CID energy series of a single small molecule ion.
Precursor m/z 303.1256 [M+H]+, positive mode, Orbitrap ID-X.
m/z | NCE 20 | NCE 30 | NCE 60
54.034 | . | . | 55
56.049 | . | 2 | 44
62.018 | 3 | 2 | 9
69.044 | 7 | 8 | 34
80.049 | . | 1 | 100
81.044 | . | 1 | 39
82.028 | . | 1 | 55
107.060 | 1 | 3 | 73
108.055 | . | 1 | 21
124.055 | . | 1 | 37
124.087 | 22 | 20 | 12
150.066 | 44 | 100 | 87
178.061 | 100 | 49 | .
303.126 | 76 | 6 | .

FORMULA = C15H15FN4O2
SMILES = Cc1ccc(F)c(N2C(=O)NC(C)(Cn3cccn3)C2=O)c1
